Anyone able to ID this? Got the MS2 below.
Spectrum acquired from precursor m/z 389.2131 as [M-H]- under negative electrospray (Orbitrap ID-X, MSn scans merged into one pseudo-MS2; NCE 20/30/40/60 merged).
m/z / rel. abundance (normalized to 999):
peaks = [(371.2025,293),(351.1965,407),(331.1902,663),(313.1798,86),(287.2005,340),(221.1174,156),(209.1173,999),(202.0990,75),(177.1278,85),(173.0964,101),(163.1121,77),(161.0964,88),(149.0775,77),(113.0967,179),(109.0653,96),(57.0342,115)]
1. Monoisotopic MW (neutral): 390.2218
2. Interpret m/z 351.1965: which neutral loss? FH3O
3. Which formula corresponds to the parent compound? C20H32F2O5
4. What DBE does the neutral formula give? 4
5. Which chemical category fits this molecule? Fatty Acyls / Eicosanoids
6. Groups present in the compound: carboxylic acid; ketone; alcohol
7. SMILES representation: CCCCC(F)(F)C(=O)CCC1C(O)CC(=O)C1CCCCCCC(=O)O
8. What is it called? Prostan-1-oic acid, 16,16-difluoro-11-hydroxy-9,15-dioxo-, (11alpha)-
